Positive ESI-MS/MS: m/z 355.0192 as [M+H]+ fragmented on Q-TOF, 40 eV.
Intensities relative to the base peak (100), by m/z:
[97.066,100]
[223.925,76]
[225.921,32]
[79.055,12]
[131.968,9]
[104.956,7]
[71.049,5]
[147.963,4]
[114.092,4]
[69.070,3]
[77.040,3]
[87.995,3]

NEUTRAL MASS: 354.0111
PRECURSOR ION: C11H16ClN2O5S2+
FRAGMENTS: 223.925 C5H3ClNO3S2+; 131.968 C4H3ClNS+; 97.066 C6H9O+; 79.055 C6H7+; 71.049 C4H7O+
FORMULA: C11H15ClN2O5S2
RDBE: 5
GROUPS: amide; alcohol; sulfonamide; thiophene; aryl chloride
SMILES: NS(=O)(=O)c1sc(Cl)cc1C(=O)NCC(O)C1CCCO1
NAME: 5-chloro-N-[2-hydroxy-2-(oxolan-2-yl)ethyl]-2-sulfamoylthiophene-3-carboxamide
